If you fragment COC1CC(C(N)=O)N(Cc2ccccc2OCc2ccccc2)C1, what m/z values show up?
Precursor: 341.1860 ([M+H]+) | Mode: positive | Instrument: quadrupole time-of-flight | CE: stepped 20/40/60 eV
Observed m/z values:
strong (>30%): 91.055 [C7H7+] 197.097 [C14H13O+] 341.186 [C20H25N2O3+]
medium (5-30%): 179.086 [C14H11+] 296.165 [C19H22NO2+]
weak (<5%): 100.076 [C5H10NO+] 141.071 145.098 [C6H13N2O2+] 169.102 [C13H13+] 178.079 [C14H10+] 182.073 [C13H10O+]
